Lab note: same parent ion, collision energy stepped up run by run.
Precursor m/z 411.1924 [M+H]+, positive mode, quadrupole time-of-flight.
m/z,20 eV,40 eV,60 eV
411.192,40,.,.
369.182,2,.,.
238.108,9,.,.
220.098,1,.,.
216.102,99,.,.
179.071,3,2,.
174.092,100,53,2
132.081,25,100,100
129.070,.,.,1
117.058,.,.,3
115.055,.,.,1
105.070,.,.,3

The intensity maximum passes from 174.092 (C11H12NO+) at low energy to 132.081 (C9H10N+) at high energy.
fragments: 216.102 C13H14NO2+, 174.092 C11H12NO+, 132.081 C9H10N+
formula: C23H26N2O5
smiles: CC(=O)N1CCc2ccccc2C1CC(=O)NCCc1ccc(OCC(=O)O)cc1
name: 2-(4-{2-[2-(2-acetyl-1,2,3,4-tetrahydroisoquinolin-1-yl)acetamido]ethyl}phenoxy)acetic acid
